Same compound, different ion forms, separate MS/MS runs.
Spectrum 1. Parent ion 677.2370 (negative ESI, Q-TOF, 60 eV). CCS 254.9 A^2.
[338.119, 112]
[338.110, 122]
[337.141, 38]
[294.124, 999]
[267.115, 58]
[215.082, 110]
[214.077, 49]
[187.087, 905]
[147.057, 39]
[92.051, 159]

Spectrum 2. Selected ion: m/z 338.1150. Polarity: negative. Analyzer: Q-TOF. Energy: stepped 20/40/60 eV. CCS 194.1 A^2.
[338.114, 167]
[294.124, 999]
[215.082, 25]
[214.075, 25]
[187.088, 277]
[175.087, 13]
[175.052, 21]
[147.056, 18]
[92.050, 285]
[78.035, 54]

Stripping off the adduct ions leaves 339.1221 from 677.2370 as [2M-H]-; 339.1223 from 338.1150 as [M-H]-.
Composition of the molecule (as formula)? C18H17N3O4. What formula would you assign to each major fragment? from the [2M-H]- precursor, 294.124 C17H16N3O2-; 215.082 C12H11N2O2-; 187.087 C11H11N2O-; 147.057 C8H7N2O-; 92.051 C6H6N-. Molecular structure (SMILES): CC1CC(NC(=O)c2ccc(C(=O)O)nc2)C(=O)N1c1ccccc1. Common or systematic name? 5-[(5-methyl-2-oxo-1-phenylpyrrolidin-3-yl)carbamoyl]pyridine-2-carboxylic acid.
